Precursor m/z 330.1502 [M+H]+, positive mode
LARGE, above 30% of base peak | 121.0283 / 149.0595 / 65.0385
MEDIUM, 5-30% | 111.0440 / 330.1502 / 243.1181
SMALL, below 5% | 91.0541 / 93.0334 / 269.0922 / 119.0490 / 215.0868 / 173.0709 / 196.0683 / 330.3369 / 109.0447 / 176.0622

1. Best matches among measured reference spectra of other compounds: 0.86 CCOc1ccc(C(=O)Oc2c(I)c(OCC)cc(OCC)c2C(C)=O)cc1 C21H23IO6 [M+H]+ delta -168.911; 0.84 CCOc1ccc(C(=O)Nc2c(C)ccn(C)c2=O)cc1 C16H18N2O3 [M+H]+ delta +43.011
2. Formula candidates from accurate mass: C19H20FNO3 (+0.6 ppm), C13H26Cl2FN3O (-2.3 ppm), C14H21ClFN5O (+3.2 ppm), C14H24ClN5S (-3.6 ppm); 24 CHNOPSFCl formulas within 5 ppm
3. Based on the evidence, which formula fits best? C19H20FNO3
4. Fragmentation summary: 149.0595 C9H9O2+, 121.0283 C7H5O2+, 65.0385 C5H5+
5. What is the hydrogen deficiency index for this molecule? 10
6. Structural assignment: CCOc1ccc(C(=O)N2CCOC(c3cccc(F)c3)C2)cc1
7. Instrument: Orbitrap ID-X, MSn scans merged into one pseudo-MS2
8. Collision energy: merged NCE 20/30/40/60
